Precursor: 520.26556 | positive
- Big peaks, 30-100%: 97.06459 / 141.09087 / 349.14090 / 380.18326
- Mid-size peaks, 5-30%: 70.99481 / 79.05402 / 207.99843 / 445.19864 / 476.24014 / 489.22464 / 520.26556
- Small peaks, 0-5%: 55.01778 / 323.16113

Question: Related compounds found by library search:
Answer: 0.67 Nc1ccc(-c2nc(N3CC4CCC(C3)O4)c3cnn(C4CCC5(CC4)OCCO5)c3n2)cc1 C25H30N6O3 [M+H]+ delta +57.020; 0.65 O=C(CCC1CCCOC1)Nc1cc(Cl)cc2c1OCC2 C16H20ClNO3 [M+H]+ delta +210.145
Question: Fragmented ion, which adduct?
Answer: [M+H]+
Question: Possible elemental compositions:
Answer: C22H41F4N3O2S2 (+1.3 ppm), C27H33N7O4 (-2.2 ppm), C30H35ClFN5 (+3.4 ppm), C25H40F2NO6P (+4.1 ppm); 109 CHNOPSFCl formulas within 5 ppm
Question: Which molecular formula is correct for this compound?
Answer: C27H33N7O4
Question: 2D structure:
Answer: CNC(=O)Nc1ccc(-c2nc(N3CC4CCC(C3)O4)c3cnn(C4CCC5(CC4)OCCO5)c3n2)cc1
Question: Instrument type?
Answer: Orbitrap ID-X
Question: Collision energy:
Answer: 45% (normalized)
